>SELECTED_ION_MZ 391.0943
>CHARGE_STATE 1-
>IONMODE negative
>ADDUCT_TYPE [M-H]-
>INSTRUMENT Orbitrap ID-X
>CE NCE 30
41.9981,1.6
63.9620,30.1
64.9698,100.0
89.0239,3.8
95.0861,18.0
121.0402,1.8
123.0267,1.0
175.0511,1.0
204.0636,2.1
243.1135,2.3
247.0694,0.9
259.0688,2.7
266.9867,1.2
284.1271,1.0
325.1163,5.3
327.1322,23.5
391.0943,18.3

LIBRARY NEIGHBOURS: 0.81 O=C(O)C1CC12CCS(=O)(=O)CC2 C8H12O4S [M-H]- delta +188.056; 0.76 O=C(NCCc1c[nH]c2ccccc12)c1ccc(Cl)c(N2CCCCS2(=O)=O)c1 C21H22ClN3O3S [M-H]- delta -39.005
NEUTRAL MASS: 392.1018
FORMULA: C16H19F3N2O4S
NEUTRAL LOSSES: O2S (sulfur dioxide) to 327.1322
GROUPS: amide; sulfone; pyridine; trifluoromethyl
SMILES: O=C(NCc1ccc(OCC(F)(F)F)nc1)C1CC12CCS(=O)(=O)CC2
